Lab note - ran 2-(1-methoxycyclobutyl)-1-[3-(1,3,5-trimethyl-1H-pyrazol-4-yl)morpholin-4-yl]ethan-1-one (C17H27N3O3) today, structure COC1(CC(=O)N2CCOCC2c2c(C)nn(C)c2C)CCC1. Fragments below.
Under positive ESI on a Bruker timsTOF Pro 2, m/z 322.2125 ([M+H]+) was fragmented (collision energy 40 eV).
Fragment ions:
major [>30%]: 85.065, 86.060, 95.049, 138.092, 153.103
moderate [5-30%]: 67.055, 111.092, 123.092, 135.092, 136.076, 196.145, 222.124
